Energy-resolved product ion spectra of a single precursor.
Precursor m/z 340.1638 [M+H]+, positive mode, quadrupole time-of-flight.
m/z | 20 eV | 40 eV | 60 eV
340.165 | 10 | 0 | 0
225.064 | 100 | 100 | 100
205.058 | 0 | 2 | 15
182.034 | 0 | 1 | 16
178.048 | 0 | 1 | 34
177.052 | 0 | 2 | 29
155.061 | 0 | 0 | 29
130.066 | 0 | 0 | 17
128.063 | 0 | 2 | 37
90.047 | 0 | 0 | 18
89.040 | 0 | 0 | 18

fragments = 225.064 C11H8F3N2+, 205.058 C11H7F2N2+, 130.066 C9H8N+
formula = C17H20F3N3O
name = 4-[({4-[3-(trifluoromethyl)-1H-pyrazol-1-yl]phenyl}methyl)amino]cyclohexan-1-ol
smiles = OC1CCC(NCc2ccc(-n3ccc(C(F)(F)F)n3)cc2)CC1
